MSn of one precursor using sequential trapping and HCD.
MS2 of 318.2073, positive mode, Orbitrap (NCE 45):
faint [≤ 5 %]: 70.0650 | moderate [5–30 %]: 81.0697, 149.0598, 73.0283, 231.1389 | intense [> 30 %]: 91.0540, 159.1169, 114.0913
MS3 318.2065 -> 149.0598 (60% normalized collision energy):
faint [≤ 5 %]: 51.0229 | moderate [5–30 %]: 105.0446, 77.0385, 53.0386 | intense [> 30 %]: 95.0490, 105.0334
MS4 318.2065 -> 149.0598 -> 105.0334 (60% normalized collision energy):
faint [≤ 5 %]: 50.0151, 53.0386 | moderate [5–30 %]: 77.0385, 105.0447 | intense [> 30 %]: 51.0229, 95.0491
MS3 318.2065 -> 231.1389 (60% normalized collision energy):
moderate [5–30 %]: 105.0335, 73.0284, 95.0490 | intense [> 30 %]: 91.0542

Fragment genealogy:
C19H28NO3+ -(C10H19NO)-> C9H9O2+ -(C2H4O)-> C7H5O+
C19H28NO3+ -(C4H9NO)-> C15H19O2+
Question: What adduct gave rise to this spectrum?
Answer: [M+H]+
Question: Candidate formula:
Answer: C19H27NO3
Question: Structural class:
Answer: Oxazinanes / Morpholines
Question: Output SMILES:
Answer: O=C(OCCN1CCOCC1)C1(c2ccccc2)CCCCC1
